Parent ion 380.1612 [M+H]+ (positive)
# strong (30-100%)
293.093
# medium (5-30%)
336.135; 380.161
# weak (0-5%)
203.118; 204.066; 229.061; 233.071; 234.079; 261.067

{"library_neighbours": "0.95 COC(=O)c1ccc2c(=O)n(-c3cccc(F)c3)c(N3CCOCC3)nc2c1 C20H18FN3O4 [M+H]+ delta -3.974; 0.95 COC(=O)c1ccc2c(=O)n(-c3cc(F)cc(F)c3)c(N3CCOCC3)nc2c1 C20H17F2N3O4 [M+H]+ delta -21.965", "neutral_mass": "379.1532", "formula": "C21H21N3O4", "neutral_losses": "C4H9NO (morpholine) to 293.093", "groups": "ester, methoxy, benzene ring, morpholine, pyrimidine", "smiles": "COC(=O)c1ccc2c(=O)n(-c3cccc(C)c3)c(N3CCOCC3)nc2c1", "instrument": "Bruker timsTOF Pro 2", "collision_energy": "40 eV", "ccs": "193.3"}
